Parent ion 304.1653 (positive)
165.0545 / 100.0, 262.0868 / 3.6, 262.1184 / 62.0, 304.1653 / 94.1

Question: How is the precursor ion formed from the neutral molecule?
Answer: [M+H]+
Question: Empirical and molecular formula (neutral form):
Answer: C16H21N3O3
Question: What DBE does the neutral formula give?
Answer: 8
Question: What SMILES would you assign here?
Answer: COc1ccc(OC)c(C(=O)Nc2cc(C)nn2C(C)C)c1
Question: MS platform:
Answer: Orbitrap ID-X
Question: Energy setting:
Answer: NCE 20
